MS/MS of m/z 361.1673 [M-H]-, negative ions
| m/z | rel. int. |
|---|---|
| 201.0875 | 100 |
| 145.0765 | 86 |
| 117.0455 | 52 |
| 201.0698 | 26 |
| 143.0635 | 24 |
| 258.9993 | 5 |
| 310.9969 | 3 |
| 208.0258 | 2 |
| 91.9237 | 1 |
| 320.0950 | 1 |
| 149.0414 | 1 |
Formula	C21H22N4O2
Smiles	CCc1nc2ccccc2n1CC(=O)Nc1cccc(C(=O)NC2CC2)c1
Instrument	Bruker timsTOF Pro 2
Collision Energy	40 eV
Ccs	216.3
